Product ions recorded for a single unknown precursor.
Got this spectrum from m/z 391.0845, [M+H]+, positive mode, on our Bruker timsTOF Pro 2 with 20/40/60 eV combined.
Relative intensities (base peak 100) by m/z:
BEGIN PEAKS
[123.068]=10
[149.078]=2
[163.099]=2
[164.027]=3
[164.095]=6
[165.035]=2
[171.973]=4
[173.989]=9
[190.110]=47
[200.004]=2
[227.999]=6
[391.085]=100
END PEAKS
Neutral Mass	390.0763
Precursor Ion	C17H17Cl2N6O+
Fragments	227.999 C10H8Cl2NO+, 173.989 C7H6Cl2N+, 171.973 C7H4Cl2N+, 164.027 C9H7ClN+
Formula	C17H16Cl2N6O
Rdbe	12
Groups	lactam; aniline nitrogen; benzene ring; pyrimidine; aryl chloride
Smiles	n1cnc2nc(CC)cc(NC3CCN(c4ccc(Cl)c(Cl)c4)C3=O)n12
Name	1-(3,4-dichlorophenyl)-3-({5-ethyl-[1,2,4]triazolo[1,5-a]pyrimidin-7-yl}amino)pyrrolidin-2-one
